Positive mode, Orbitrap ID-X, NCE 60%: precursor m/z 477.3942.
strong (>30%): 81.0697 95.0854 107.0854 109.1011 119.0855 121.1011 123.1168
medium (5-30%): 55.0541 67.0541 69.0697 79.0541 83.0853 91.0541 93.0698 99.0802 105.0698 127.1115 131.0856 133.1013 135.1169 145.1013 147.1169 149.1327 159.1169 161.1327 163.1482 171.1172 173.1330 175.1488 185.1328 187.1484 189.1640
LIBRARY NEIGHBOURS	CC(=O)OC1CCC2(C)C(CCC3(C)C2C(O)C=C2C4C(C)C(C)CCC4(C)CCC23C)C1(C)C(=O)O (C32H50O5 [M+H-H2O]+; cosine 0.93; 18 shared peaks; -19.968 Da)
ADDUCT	[M+H]+
FORMULA	C30H52O4
FRAGMENTS	123.1168 C9H15+, 119.0855 C9H11+, 109.1011 C8H13+, 95.0854 C7H11+, 81.0697 C6H9+
NP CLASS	Terpenoids > Triterpenoids
SMILES	CC1(C)CCCC(C)(C2CCC3(C)C2C(O)CC2C4(C)CCC(O)C(C)(C)C4C(O)CC23C)O1
NAME	Panaxatriol
MAIN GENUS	Panax
